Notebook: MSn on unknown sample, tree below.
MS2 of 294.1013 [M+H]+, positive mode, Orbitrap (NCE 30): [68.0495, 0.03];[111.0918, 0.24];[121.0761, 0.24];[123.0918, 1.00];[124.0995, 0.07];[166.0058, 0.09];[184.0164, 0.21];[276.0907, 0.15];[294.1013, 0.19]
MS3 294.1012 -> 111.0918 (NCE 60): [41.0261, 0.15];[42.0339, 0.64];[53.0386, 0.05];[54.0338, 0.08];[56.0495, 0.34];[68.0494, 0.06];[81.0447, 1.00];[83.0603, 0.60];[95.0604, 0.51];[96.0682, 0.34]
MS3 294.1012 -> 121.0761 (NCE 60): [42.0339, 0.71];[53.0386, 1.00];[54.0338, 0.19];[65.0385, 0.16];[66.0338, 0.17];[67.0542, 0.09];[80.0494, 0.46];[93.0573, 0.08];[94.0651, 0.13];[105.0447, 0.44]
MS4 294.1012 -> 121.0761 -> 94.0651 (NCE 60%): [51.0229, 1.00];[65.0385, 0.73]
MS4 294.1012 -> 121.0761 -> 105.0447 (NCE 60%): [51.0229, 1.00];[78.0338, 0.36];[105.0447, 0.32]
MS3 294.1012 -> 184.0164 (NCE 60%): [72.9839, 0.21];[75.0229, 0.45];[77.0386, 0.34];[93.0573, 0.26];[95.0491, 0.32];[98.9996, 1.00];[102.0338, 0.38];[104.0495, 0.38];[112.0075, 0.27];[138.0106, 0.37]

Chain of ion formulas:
C14H17ClN3O2+ -(C8H6ClNO2)-> C6H11N2+
C14H17ClN3O2+ -(C7H8ClNO2)-> C7H9N2+ -(CHN)-> C6H8N+
C14H17ClN3O2+ -(C7H8ClNO2)-> C7H9N2+ -(CH4)-> C6H5N2+
C14H17ClN3O2+ -(C6H10N2)-> C8H7ClNO2+
Formula	C14H16ClN3O2
Smiles	CCc1nn(C)cc1CNc1ccc(Cl)c(C(=O)O)c1
